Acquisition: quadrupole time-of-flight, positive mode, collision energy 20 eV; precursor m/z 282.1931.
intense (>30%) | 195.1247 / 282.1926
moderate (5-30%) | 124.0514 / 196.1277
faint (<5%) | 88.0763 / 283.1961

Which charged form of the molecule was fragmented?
[M+H]+
Neutral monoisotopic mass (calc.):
281.1852
Which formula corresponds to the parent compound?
C13H23N5O2
Major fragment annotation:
195.1247 C9H15N4O+; 124.0514 C5H6N3O+; 88.0763 C4H10NO+
Which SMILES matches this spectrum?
CCn1ncc(C(=O)NCC(C)(C)N2CCOCC2)n1
What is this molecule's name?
2-ethyl-N-[2-methyl-2-(morpholin-4-yl)propyl]-2H-1,2,3-triazole-4-carboxamide
